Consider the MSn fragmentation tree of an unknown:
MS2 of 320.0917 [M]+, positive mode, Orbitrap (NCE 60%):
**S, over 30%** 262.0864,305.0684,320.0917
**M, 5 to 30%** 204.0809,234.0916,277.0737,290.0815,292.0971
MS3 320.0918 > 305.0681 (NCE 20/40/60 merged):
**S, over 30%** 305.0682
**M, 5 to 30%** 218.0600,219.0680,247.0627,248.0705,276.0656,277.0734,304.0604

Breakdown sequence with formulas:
C19H14NO4+ -(CH3)-> C18H11NO4+
{"formula": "C19H14NO4+", "smiles": "c1c2c(cc3c1OCO3)-c1cc3cc4c(cc3c[n+]1CC2)OCO4", "name": "Pseudocoptisine", "reported_from": "Thalictrum przewalskii"}
